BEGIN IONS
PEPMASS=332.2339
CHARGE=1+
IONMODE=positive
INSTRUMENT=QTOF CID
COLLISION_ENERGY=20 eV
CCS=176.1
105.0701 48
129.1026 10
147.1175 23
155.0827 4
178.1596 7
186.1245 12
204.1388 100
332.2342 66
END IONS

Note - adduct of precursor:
[M+H]+
Candidate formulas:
C19H29N3O2 (+2.0 ppm), C14H29F4N3O (+5.9 ppm), C12H26FN9O (+6.6 ppm); 13 CHNOPSFCl formulas within 10 ppm
Which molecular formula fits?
C19H29N3O2
What's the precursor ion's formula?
C19H30N3O2+
What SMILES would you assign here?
CCC(Cc1ccc(C)cc1)N(C)C(=O)NC1CCC(=O)N(C)C1
